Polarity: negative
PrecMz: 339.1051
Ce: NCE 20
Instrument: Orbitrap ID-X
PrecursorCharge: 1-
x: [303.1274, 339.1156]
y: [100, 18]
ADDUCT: [M+Cl]-
FORMULA: C15H20N4OS
FRAGMENTS: 303.1274 C15H19N4OS-
SMILES: c1cc2sc(NC3CCN(C4CCOCC4)C3)nc2cn1
